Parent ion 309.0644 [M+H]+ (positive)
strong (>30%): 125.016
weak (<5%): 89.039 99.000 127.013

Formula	C14H13ClN2O4
Fragments	125.016 C7H6Cl+, 89.039 C7H5+
Name	2-{N-[(2-chlorophenyl)methyl]-1-(5-methyl-1,2-oxazol-3-yl)formamido}acetic acid
Smiles	C(=O)(c1cc(C)on1)N(CC(=O)O)Cc1ccccc1Cl
Instrument	Bruker timsTOF Pro 2
Collision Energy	40 eV
Ccs	164.8
